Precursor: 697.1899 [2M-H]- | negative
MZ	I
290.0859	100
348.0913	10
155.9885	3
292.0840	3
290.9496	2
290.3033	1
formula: C17H19NO5S
precursor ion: C34H37N2O10S2-
name: 2-{4-[(2-ethylphenyl)(methyl)sulfamoyl]phenoxy}acetic acid
smiles: CCc1ccccc1N(C)S(=O)(=O)c1ccc(OCC(=O)O)cc1
instrument: Bruker timsTOF Pro 2
collision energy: 40 eV
ccs: 249.6
